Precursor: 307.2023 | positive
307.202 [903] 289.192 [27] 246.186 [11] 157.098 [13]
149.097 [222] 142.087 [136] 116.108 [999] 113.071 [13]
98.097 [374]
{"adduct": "[M+H]+", "neutral_mass": "306.1943", "candidate_formulas": "C17H26N2O3 (+2.2 ppm), C15H28F2N2S (+2.9 ppm), C15H31O4P (-3.2 ppm), C14H30N2O3S (-8.8 ppm); 14 CHNOPSFCl formulas within 10 ppm", "formula": "C17H26N2O3", "groups": "alcohol, urea, benzene ring, pyrrolidine", "smiles": "CCCOc1cccc(CNC(=O)N2CCC(C(C)O)C2)c1", "instrument": "Bruker timsTOF Pro 2", "collision_energy": "20 eV", "ccs": "180.5"}
